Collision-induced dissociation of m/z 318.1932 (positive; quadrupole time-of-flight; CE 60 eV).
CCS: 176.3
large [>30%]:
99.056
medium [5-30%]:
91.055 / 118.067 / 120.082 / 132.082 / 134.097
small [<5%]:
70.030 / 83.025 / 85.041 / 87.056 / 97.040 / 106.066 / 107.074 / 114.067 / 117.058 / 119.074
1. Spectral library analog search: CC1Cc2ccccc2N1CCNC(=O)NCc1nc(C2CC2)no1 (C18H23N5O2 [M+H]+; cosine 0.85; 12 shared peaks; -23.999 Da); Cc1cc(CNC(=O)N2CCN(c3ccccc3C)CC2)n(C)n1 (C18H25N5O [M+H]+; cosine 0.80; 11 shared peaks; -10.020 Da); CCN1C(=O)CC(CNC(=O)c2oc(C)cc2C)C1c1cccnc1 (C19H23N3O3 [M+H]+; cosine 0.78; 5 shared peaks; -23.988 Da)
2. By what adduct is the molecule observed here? [M+H]+
3. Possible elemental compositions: C11H26F3N5S (-0.6 ppm), C13H24FN5O3 (-1.2 ppm), C8H25ClFN9O (+1.5 ppm), C16H23N5O2 (+2.4 ppm), C11H24ClN9 (+5.1 ppm); 15 CHNOPSFCl formulas within 10 ppm
4. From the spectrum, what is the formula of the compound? C16H23N5O2
5. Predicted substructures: aniline nitrogen, urea, benzene ring
6. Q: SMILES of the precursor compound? CCN(CCNC(=O)NCc1nc(C)no1)c1ccccc1C
